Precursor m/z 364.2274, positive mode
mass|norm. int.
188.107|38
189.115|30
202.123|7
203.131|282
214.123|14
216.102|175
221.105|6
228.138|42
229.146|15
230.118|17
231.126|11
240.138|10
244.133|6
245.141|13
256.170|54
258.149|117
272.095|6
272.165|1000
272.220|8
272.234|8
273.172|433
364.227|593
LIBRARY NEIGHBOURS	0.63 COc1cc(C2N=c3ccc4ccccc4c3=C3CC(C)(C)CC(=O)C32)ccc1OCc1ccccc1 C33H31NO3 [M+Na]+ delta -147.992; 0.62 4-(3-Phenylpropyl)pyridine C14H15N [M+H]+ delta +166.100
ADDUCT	[M+H]+
CANDIDATE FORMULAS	C24H29NO2 (+0.8 ppm), C17H29N7S (-1.1 ppm), C11H28F3N7O3 (-1.2 ppm), C19H30ClN5 (+3.2 ppm); 14 CHNOPSFCl formulas within 5 ppm
FORMULA	C24H29NO2
RDBE	11
GROUPS	ketone; benzene ring
SMILES	CC1(C)CC(=O)C2=C(C1)NC1=C(C(=O)CC(C)(C)C1)C2Cc1ccccc1
NAME	9-Benzyl-3,3,6,6-tetramethyl-3,4,6,7,9,10-hexahydro-1,8(2H,5H)-acridinedione
INSTRUMENT	Orbitrap ID-X
COLLISION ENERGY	stepped or merged NCE 20/30/45/60
